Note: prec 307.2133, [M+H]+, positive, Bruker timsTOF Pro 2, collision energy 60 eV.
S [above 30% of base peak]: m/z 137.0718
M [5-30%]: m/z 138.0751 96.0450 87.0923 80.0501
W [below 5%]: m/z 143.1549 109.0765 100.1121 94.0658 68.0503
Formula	C16H26N4O2
Smiles	Cc1nc(C)c(CC(=O)N2CCN(CC(C)C)CC2)c(=O)[nH]1
